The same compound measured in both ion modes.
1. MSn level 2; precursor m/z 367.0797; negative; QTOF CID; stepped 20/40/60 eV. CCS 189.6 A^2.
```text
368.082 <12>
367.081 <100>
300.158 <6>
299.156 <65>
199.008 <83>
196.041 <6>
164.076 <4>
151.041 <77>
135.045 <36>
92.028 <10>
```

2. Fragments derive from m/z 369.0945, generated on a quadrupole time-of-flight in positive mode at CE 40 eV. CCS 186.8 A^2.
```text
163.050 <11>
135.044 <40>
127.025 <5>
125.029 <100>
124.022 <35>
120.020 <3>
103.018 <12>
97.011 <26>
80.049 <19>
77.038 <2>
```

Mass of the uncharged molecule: 368.0870 from 367.0797 as [M-H]-, 368.0872 from 369.0945 as [M+H]+.
1. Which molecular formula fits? C16H20N2O4S2
2. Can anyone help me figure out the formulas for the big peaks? from the [M+H]+ precursor, 135.044 C8H7O2+, 125.029 C6H7NS+, 124.022 C6H6NS+, 103.018 C7H3O+, 97.011 C5H5S+
3. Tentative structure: COC(=O)c1ccc(S(=O)(=O)NCC(c2cccs2)N(C)C)cc1
